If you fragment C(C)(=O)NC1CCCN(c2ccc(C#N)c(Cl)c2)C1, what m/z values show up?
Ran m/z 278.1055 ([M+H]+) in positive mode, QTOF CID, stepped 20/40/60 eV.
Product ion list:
(84.0811, 19) (C5H10N+)
(126.0917, 19) (C7H12NO+)
(135.9953, 21) (C7H3ClN+)
(155.0606, 15) (C10H7N2+)
(163.0061, 24) (C8H4ClN2+)
(219.0688, 100) (C12H12ClN2+)
(278.1058, 51) (C14H17ClN3O+)
Collision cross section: 166.0
